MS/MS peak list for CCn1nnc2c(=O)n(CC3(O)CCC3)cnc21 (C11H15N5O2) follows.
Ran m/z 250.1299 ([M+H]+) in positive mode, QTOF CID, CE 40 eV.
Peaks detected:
TALL [> 30 %]: m/z 110.0354	138.0414
MEDIUM [5–30 %]: m/z 82.0402	166.0731
SHORT [≤ 5 %]: m/z 67.0295	94.0658
